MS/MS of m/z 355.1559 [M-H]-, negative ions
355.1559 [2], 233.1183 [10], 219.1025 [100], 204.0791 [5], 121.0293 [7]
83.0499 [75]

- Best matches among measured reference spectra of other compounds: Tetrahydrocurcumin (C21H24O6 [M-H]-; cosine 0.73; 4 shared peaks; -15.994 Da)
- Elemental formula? C21H24O5
- Precursor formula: C21H23O5-
- Which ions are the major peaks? 233.1183 C14H17O3-, 219.1025 C13H15O3-, 83.0499 C5H7O-
- Name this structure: Gingerenone A
- Proposed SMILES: COc1cc(CCC=CC(=O)CCc2ccc(O)c(OC)c2)ccc1O
- MS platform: Orbitrap ID-X
- CE: NCE 30
